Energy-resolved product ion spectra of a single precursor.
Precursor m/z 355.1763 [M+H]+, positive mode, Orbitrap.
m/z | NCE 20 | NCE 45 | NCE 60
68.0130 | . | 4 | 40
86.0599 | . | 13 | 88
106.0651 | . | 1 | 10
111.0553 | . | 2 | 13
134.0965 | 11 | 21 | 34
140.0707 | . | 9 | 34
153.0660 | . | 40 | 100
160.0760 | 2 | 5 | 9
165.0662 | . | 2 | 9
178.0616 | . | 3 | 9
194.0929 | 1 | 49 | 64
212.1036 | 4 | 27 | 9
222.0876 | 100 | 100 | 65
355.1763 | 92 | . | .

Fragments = 222.0876 C10H12N3O3+; 194.0929 C9H12N3O2+; 134.0965 C9H12N+; 111.0553 C5H7N2O+; 106.0651 C7H8N+; 86.0599 C4H8NO+; 68.0130 C3H2NO+
Formula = C19H22N4O3
Class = Organoheterocyclic compounds > Indoles and derivatives
Smiles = CC1Cc2ccccc2N1C(=O)Cc1nc(=O)cc(N2CCOCC2)[nH]1
